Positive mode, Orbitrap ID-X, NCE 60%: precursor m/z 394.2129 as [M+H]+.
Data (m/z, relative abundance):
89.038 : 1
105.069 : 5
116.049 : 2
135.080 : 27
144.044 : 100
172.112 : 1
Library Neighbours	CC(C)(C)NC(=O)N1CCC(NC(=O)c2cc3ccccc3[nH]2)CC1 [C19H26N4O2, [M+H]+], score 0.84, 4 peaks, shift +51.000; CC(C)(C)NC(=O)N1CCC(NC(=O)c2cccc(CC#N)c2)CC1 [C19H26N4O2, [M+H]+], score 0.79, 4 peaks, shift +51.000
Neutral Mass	393.2052
Candidate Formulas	C23H27N3O3 (+1.0 ppm), C16H33ClN5O2P (-1.1 ppm), C22H32ClNO3 (-3.7 ppm), C18H36ClN3S2 (+4.3 ppm); 33 CHNOPSFCl formulas within 5 ppm
Formula	C23H27N3O3
Class	Carboxylic acids and derivatives
Smiles	COc1ccc(CCNC(=O)C(NC(=O)c2cc3ccccc3[nH]2)C(C)C)cc1
Name	EiM08-08651
